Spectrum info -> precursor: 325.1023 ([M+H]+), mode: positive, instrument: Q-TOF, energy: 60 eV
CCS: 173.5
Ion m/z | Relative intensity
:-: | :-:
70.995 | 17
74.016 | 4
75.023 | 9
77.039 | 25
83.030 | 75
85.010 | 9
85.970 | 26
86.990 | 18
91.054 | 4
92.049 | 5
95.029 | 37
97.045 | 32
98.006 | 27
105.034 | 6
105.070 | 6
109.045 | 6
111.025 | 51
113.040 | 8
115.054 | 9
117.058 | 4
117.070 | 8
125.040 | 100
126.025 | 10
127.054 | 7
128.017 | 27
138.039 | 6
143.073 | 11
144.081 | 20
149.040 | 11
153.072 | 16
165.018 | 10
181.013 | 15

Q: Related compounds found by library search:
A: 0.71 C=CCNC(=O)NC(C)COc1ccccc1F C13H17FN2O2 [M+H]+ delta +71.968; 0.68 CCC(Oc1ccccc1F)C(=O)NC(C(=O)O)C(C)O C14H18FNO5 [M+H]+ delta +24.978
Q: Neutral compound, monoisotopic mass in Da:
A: 324.0944
Q: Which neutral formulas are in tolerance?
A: C11H20ClF3O5 (-0.3 ppm), C9H17ClN6O5 (+0.4 ppm), C15H17FN2O3S (+1.9 ppm), C14H20Cl2F2N2 (-6.6 ppm), C15H20ClF3S (+7.4 ppm); 75 CHNOPSFCl formulas within 10 ppm
Q: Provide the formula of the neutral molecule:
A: C15H17FN2O3S
Q: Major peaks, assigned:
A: 125.040 C7H6FO+, 111.025 C6H4FO+, 97.045 C6H6F+, 95.029 C6H4F+, 83.030 C5H4F+
Q: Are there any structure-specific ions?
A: 77.039 = phenyl
Q: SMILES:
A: CCC(Oc1ccccc1F)C(=O)NCc1nc(CO)cs1
